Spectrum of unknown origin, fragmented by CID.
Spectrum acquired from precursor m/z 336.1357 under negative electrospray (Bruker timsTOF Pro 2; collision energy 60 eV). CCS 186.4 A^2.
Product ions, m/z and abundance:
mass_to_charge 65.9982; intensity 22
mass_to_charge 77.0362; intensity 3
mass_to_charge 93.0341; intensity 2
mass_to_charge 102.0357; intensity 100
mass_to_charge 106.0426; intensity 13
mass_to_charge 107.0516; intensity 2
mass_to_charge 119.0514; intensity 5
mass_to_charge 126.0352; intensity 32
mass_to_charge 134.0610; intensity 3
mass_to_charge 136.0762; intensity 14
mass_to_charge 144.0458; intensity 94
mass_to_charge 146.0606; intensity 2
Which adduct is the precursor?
[M-H]-
Molecule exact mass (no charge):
337.1426
Formula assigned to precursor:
C19H18N3O3-
Exercise: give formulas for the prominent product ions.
144.0458 C9H6NO-, 126.0352 C9H4N-, 65.9982 C3NO-
Note: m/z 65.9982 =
C3NO-
What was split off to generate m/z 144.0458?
C10H12N2O2
Which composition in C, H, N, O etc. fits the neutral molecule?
C19H19N3O3
How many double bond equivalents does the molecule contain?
12
Does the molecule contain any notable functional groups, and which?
phenol; urea; benzene ring
Name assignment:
1-[2-(4-hydroxyphenyl)ethyl]-3-[(5-phenyl-1,2-oxazol-3-yl)methyl]urea
Give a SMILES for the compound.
O=C(NCCc1ccc(O)cc1)NCc1cc(-c2ccccc2)on1
